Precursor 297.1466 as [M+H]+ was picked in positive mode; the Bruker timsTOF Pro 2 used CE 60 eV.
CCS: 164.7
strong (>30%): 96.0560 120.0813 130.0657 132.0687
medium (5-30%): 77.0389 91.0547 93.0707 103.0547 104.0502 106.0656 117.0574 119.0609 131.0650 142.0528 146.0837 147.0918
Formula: C15H16N6O
Smiles: Cc1ccccc1-n1nccc1NC(=O)CCc1nnc[nH]1
Name: N-[1-(2-methylphenyl)-1H-pyrazol-5-yl]-3-(4H-1,2,4-triazol-3-yl)propanamide
